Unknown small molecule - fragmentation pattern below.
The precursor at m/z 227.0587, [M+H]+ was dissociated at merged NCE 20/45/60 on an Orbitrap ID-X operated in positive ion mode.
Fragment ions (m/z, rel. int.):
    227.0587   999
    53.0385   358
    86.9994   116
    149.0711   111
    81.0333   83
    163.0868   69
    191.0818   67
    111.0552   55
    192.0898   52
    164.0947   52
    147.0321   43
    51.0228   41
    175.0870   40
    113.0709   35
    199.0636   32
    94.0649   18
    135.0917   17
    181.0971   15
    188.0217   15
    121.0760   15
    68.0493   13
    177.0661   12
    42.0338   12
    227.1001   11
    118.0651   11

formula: C10H11ClN2O2
smiles: c1(C)c(CCl)n2c(C)c(C)c(=O)n2c1=O
name: Monochlorobimane
